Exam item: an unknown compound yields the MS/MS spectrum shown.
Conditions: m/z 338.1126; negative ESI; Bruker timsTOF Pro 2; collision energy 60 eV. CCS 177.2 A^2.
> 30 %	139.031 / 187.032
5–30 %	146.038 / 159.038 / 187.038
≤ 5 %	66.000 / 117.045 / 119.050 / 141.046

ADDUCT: [M-H]-
NEUTRAL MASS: 339.1195
PRECURSOR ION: C16H15F3N3O2-
FRAGMENTS: 139.031 C9H3N2-
FORMULA: C16H16F3N3O2
RDBE: 9
GROUPS: amide, benzene ring, pyrazole, trifluoromethyl
SMILES: O=C(Nc1cnn(-c2ccccc2)c1C(F)(F)F)C1CCCOC1
NAME: N-[1-phenyl-5-(trifluoromethyl)-1H-pyrazol-4-yl]oxane-3-carboxamide
